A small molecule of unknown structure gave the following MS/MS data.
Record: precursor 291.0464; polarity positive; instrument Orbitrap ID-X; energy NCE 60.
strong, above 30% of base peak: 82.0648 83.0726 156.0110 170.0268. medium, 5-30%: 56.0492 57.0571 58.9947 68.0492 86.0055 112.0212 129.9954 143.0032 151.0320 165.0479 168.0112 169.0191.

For [M+H]+ the neutral molecule weighs 291.0464 - 1.0073 = 290.0391.
Considering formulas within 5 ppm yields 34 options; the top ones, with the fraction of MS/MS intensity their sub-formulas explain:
C10H14N2O4S2 -1.3 ppm, 100%
C11H7FN6OS +1.8 ppm, 78%
C8H8F2N6O2S -2.2 ppm, 100%
C9H12FN4O2PS -3.9 ppm, 100%
Result: C10H14N2O4S2 (-1.3 ppm, RDBE 5). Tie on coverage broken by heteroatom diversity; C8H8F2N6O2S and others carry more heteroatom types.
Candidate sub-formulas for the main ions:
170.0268 C7H8NO2S+, loss of C3H7NO2S
156.0110 C6H6NO2S+, loss of C4H9NO2S
83.0726 C5H9N+, loss of C5H6NO4S2
82.0648 C5H8N+, loss of C5H7NO4S2
57.0571 C3H7N+, loss of C7H8NO4S2
The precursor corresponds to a C10H14N2O4S2 species with structure O=C(O)c1cnc(C2CCN(S(C)(=O)=O)CC2)s1.
